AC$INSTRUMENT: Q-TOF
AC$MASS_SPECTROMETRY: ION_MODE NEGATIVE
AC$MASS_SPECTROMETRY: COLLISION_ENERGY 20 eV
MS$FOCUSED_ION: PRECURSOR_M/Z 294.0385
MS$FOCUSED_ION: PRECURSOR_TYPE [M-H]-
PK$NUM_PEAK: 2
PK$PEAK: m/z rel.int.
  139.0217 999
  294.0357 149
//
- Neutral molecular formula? C12H13N3O2S2
- Calculate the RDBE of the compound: 8
- Substructures: ester; methoxy; thioether; thiophene
- Output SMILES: COC(=O)c1cc(CSc2nnc(C3CC3)[nH]2)cs1
